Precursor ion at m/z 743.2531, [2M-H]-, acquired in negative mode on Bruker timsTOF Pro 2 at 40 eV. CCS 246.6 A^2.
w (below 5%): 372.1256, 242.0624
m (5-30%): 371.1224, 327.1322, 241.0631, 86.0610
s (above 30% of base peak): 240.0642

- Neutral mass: 372.1297
- Parent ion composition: C34H37F6N4O8-
- Neutral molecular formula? C17H19F3N2O4
- Any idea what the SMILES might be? O=C(O)C(C)(C)C(=O)NC1CC(=O)N(Cc2ccccc2C(F)(F)F)C1
